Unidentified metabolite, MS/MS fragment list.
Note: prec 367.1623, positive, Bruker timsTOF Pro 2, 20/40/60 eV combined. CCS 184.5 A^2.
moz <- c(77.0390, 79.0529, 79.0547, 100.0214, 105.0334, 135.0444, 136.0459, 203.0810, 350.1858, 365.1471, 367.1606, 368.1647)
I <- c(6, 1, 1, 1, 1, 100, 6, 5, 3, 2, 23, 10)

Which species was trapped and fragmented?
[M+Na]+
Which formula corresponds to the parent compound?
C19H24N2O4
SMILES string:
c1(C2(C(=O)N3CCNC(=O)CC3)CCCCC2)ccc2c(c1)OCO2
